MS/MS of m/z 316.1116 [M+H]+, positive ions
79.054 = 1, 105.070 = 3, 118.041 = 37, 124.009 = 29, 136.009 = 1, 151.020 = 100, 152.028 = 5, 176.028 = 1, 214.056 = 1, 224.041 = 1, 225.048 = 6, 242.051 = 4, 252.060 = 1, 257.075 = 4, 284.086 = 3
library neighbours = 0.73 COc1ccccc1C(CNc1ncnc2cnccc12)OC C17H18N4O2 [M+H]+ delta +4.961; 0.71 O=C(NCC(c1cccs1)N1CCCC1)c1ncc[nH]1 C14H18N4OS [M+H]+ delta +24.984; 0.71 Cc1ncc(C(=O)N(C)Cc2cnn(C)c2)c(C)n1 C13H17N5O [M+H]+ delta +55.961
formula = C16H17N3O2S
precursor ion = C16H18N3O2S+
rdbe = 10
smiles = COc1ccccc1C(CNc1ncnc2ccsc12)OC
instrument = Orbitrap ID-X
collision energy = NCE 60
